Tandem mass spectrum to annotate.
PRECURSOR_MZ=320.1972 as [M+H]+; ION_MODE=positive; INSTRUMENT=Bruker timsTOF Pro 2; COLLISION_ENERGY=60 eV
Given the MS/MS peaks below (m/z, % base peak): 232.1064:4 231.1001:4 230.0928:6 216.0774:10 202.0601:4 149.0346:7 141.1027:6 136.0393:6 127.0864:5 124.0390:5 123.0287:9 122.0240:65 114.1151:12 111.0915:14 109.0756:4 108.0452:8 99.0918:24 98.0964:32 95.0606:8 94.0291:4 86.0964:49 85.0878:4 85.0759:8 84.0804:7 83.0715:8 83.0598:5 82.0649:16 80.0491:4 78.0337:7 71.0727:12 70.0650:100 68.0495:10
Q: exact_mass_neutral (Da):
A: 319.1896
Q: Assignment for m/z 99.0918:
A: C5H11N2+
Q: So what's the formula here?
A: C17H25N3O3
Q: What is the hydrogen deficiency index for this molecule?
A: 7
Q: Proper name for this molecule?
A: tert-butyl 6-({[1-(dimethylamino)cyclopropyl]methyl}carbamoyl)pyridine-3-carboxylate
Q: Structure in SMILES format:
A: CN(C)C1(CNC(=O)c2ccc(C(=O)OC(C)(C)C)cn2)CC1
